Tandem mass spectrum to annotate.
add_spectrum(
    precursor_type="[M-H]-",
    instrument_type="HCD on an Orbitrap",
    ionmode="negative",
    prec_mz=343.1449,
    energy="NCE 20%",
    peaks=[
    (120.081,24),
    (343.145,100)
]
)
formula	C22H20N2O2
smiles	Cc1cccc(C)c1NC(=O)c1ccccc1NC(=O)c1ccccc1
